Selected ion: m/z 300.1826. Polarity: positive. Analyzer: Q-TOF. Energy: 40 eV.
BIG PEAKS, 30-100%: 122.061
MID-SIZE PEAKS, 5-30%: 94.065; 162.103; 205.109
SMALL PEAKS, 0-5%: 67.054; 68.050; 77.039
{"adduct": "[M+H]+", "formula": "C16H21N5O", "groups": "amide", "smiles": "c1(C2CC2)nnc(CNC(=O)c2ccc(C)n2C)n1C1CC1", "name": "N-[(4,5-dicyclopropyl-4H-1,2,4-triazol-3-yl)methyl]-1,5-dimethyl-1H-pyrrole-2-carboxamide"}
